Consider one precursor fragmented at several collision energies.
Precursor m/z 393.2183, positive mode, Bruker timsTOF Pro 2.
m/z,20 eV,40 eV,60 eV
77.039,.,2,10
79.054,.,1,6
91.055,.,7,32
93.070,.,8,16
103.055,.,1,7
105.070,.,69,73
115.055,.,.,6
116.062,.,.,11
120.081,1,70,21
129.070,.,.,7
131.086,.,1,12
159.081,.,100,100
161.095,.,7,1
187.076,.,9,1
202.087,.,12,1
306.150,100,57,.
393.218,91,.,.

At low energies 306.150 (C20H20NO2+) dominates the spectrum; 159.081 (C11H11O+) does so at high energies.
Q: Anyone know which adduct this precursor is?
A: [M+H]+
Q: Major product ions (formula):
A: 306.150 C20H20NO2+; 202.087 C12H12NO2+; 159.081 C11H11O+; 131.086 C10H11+; 120.081 C8H10N+; 116.062 C9H8+; 105.070 C8H9+; 93.070 C7H9+
Q: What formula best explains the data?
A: C24H28N2O3
Q: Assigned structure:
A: Cc1ccc2c(CC(=O)NCc3ccc(CN4CCOCC4)cc3)coc2c1C
